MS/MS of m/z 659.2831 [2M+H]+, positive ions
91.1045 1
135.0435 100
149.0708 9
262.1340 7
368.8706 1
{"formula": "C17H19N3O4", "fragments": "149.0708 C8H9N2O+; 135.0435 C8H7O2+", "rdbe": "10", "groups": "carboxylic acid, amide, methoxy, benzene ring, piperidine, pyrazole", "smiles": "COc1ccccc1C(=O)N1CCCCC1c1[nH]ncc1C(=O)O", "instrument": "Bruker timsTOF Pro 2", "collision_energy": "60 eV", "ccs": "246.3"}
